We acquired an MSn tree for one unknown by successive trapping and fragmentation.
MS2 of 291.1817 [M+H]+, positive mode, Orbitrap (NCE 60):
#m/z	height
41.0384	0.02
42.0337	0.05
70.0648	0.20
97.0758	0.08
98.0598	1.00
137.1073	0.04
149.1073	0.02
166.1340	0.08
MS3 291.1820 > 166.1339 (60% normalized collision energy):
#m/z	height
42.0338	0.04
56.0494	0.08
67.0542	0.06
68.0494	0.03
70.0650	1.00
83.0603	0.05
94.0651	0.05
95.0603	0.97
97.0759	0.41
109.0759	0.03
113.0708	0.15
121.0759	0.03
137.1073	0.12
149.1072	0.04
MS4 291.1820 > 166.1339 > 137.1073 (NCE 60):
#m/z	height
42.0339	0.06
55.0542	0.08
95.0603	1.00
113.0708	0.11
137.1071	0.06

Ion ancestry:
C15H23N4O2+ -(C6H7NO2)-> C9H16N3+ -(CH3N)-> C8H13N2+
Formula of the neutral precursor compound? C15H22N4O2
Deduced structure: Cc1cc(C2CCCN(C(=O)C3CCC(=O)N3C)C2)n[nH]1
